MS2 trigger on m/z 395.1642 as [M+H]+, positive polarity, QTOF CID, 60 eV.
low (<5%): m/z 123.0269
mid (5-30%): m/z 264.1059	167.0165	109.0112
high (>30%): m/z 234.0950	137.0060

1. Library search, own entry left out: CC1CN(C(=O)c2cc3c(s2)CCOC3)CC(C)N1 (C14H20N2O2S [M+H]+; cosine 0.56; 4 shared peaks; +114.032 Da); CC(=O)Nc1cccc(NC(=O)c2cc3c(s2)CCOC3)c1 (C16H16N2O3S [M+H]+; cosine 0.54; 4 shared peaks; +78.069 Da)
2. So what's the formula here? C19H26N2O5S
3. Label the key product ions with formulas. 264.1059 C14H18NO2S+, 234.0950 C13H16NOS+, 167.0165 C8H7O2S+, 137.0060 C7H5OS+, 109.0112 C6H5S+
4. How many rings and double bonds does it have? 8
5. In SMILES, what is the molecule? C(=O)(c1cc2c(s1)CCOC2)N1CCCCC1COC(=O)N1CCOCC1
6. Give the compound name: (1-{4H,6H,7H-thieno[3,2-c]pyran-2-carbonyl}piperidin-2-yl)methyl morpholine-4-carboxylate
